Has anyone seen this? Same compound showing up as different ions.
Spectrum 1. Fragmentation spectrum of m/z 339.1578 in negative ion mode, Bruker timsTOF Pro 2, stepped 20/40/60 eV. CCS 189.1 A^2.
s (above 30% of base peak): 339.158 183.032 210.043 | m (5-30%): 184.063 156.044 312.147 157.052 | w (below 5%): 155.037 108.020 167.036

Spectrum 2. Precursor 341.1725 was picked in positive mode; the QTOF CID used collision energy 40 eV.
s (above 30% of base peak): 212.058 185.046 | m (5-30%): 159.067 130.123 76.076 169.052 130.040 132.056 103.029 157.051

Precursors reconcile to 340.1651 from 339.1578 as [M-H]-; 340.1652 from 341.1725 as [M+H]+.
{"formula": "C17H20N6O2", "fragments": "from the [M+H]+ precursor, 212.058 C10H6N5O+; 185.046 C9H5N4O+; 159.067 C8H7N4+; 130.123 C7H16NO+; 76.076 C3H10NO+", "smiles": "N#Cc1cccnc1-n1cc(NC(=O)N(CCCO)C2CCC2)cn1", "name": "1-[1-(3-cyanopyridin-2-yl)-1H-pyrazol-4-yl]-3-cyclobutyl-3-(3-hydroxypropyl)urea"}
